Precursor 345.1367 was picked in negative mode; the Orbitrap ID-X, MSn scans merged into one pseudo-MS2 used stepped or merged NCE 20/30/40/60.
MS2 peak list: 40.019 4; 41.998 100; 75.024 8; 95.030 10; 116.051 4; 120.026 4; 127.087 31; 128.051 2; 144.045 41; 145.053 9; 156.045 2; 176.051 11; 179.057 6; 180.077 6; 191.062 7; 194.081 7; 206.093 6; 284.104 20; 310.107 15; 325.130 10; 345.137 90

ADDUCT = [M-H]-
NEUTRAL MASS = 346.1441
PRECURSOR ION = C17H18FN4O3-
FRAGMENTS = 325.130 C17H17N4O3-; 310.107 C16H14N4O3-; 284.104 C15H14N3O3-; 176.051 C10H7FNO-; 144.045 C9H6NO-; 127.087 C6H11N2O-; 95.030 C6H4F-; 41.998 CNO-
NEUTRAL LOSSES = FH (hydrogen fluoride) to 325.130
FORMULA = C17H19FN4O3
RDBE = 10
GROUPS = lactam, urea, benzene ring, piperazine, aryl fluoride
SMILES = Cc1c(NC(=O)N2CC(=O)N(C)C(C)C2)noc1-c1ccccc1F
